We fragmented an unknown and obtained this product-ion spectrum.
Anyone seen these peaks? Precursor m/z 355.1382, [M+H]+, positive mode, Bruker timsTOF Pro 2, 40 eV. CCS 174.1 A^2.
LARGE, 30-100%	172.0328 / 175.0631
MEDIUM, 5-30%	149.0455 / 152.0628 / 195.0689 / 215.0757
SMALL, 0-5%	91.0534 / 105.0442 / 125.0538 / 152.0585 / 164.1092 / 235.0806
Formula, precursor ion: C16H18F3N4O2+
Major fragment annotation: 235.0806 C8H10F3N4O+; 149.0455 C6H5N4O+
Deduce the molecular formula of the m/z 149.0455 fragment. C6H5N4O+
Do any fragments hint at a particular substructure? 91.0534 = benzyl/tropylium
Proposed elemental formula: C16H17F3N4O2
Ring/double-bond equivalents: 9
Structure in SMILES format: Cn1cc(NC(=O)N2CCOCC2c2ccccc2)c(C(F)(F)F)n1
Name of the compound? N-[1-methyl-3-(trifluoromethyl)-1H-pyrazol-4-yl]-3-phenylmorpholine-4-carboxamide
